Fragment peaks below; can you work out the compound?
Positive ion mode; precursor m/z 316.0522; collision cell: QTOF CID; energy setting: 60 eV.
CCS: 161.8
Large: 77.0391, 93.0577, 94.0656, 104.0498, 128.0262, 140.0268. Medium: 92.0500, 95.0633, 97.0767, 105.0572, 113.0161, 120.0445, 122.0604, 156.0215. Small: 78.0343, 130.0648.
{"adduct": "[M+H]+", "precursor_ion": "C12H15ClN3O3S+", "diagnostic_ions": "77.0391 = phenyl", "formula": "C12H14ClN3O3S", "rdbe": "7", "groups": "alcohol; aniline nitrogen; sulfonamide; benzene ring; imidazole; aryl chloride", "smiles": "Cc1nc(S(=O)(=O)Nc2cccc(CO)c2Cl)cn1C"}
